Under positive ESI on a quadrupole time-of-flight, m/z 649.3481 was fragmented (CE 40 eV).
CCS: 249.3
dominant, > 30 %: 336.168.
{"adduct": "[2M+Na]+", "neutral_mass": "313.1790", "formula": "C18H23N3O2", "fragments": "336.168 C18H23N3NaO2+"}
